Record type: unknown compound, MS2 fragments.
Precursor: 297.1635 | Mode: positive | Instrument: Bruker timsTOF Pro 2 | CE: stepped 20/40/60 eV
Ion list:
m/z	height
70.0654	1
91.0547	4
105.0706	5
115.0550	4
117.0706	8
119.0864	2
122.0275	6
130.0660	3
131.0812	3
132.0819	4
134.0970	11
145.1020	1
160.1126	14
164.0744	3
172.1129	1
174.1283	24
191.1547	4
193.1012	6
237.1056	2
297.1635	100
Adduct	[M+H]+
Formula	C15H24N2O2S
Smiles	c1cccc2c1CCN(C(C)CNS(=O)(=O)C(C)C)C2
